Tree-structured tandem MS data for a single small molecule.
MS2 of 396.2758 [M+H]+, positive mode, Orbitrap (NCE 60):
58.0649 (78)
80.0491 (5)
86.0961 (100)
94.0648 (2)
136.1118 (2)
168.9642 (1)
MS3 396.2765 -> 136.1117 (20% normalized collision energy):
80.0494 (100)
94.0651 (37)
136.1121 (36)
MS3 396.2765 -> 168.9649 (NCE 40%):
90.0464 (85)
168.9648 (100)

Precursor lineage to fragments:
C23H34N5O+ -(C14H20N4O)-> C9H14N+
Q: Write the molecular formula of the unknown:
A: C23H33N5O
Q: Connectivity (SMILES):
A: CC(C)CC(C(=O)Nc1ccc2c(c1)nc(C)n2CCCN(C)C)n1cccc1
